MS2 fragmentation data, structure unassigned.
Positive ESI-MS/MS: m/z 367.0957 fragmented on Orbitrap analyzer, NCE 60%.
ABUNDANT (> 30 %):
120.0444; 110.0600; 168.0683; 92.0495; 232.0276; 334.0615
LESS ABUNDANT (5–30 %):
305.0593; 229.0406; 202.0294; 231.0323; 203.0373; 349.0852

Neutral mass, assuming [M+H]+: 367.0957 - 1.0073 = 366.0884 Da.
Elemental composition C19H15ClN4O2 (+0.2 ppm, RDBE 14), picked from 77 formulas within 5 ppm.
Observed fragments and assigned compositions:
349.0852 C19H14ClN4O+, loss of water (H2O)
334.0615 C18H11ClN4O+, loss of CH5O
305.0593 C17H10ClN4+, loss of C2H6O2
232.0276 C11H7ClN3O+, loss of C8H9NO
231.0323 C12H8ClN2O+, loss of C7H8N2O
203.0373 C11H8ClN2+, loss of C8H8N2O2
168.0683 C11H8N2+, loss of C8H8ClN2O2
120.0444 C7H6NO+, loss of C12H10ClN3O
92.0495 C6H6N+, loss of C13H10ClN3O2
Putative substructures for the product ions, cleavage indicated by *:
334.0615 *c1c(Cl)cc2c([nH]c3cnccc32)c1NC(=O)c1cccnc1C
232.0276 *Nc1c(O*)c(Cl)cc2c1[nH]c1cnccc12
231.0323 *c1c(OC)c(Cl)cc2c1[nH]c1cnccc12
203.0373 *c1c(Cl)cc2c([nH]c3cnccc32)c1*
Confirmed: COc1c(Cl)cc2c([nH]c3cnccc32)c1NC(=O)c1cccnc1C (C19H15ClN4O2).
Chemical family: Pyridoindoles
